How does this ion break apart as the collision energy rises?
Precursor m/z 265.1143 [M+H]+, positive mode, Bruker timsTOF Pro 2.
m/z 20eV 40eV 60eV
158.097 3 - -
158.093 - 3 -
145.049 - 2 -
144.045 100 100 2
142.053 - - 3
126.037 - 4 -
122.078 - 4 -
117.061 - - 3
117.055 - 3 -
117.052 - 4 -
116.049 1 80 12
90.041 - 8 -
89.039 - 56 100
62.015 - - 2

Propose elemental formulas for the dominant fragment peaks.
144.045 C9H6NO+
Give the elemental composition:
C14H14F2N2O
Compound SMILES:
c1(C(=O)N(CC(F)F)C2CC2)cc2ccccc2[nH]1
